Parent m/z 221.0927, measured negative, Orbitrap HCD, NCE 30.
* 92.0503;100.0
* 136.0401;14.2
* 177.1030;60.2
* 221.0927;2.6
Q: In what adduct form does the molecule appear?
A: [M-H]-
Q: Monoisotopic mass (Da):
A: 222.1004
Q: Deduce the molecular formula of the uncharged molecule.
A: C11H14N2O3
Q: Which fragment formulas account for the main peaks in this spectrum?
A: 177.1030 C10H13N2O-, 136.0401 C7H6NO2-, 92.0503 C6H6N-
Q: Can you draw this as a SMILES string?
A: c1cc(C(=O)O)ccc1NC(=O)NC(C)C
